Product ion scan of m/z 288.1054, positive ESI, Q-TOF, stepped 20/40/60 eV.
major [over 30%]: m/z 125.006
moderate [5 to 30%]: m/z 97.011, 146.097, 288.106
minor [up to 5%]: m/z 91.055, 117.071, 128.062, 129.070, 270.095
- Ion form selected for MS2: [M+H]+
- Give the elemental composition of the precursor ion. C16H18NO2S+
- State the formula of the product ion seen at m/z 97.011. C5H5S+
- Formula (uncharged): C16H17NO2S
- Molecular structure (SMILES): Cc1cscc1C(=O)N1CCc2ccccc2C1CO
